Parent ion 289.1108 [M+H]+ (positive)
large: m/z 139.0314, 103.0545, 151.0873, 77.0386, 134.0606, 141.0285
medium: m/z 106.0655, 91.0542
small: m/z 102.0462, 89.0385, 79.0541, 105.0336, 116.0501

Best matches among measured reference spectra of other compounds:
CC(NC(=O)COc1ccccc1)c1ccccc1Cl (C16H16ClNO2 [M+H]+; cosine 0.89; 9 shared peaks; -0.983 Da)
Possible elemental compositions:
C11H14F2N4O3 (+0.4 ppm), C16H17ClN2O (+2.0 ppm), C8H15F3N4O4 (-3.5 ppm), C9H14ClFN8 (+7.4 ppm), C10H22Cl2N2O3 (+9.6 ppm); 40 CHNOPSFCl formulas within 10 ppm
Elemental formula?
C16H17ClN2O
Can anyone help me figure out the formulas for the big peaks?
151.0873 C8H11N2O+, 139.0314 C8H8Cl+, 134.0606 C8H8NO+, 106.0655 C7H8N+, 103.0545 C8H7+, 102.0462 C8H6+, 91.0542 C7H7+, 77.0386 C6H5+
Marker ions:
91.0542 = benzyl/tropylium, 77.0386 = phenyl
Can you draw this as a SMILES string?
C(NC(C)c1ccccc1Cl)c1ccc(C(N)=O)cc1
Which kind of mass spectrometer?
Bruker timsTOF Pro 2
CE:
20/40/60 eV combined
CCS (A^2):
170.1
